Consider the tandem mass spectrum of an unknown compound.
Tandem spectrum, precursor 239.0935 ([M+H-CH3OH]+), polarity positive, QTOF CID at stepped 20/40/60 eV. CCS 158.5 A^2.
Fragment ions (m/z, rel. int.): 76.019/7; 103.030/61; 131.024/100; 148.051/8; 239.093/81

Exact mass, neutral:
270.1117
What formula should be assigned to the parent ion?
C13H11N4O+
Give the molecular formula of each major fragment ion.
148.051 C7H6N3O+, 131.024 C7H3N2O+, 103.030 C6H3N2+, 76.019 C5H2N+
Peak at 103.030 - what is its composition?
C6H3N2+
Which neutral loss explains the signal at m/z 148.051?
C6H5N
Give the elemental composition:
C14H14N4O2
Ring/double-bond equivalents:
10
What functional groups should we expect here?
methoxy, nitrile, pyridine
Predicted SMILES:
COC1(c2noc(-c3ccc(C#N)nc3)n2)CCCC1
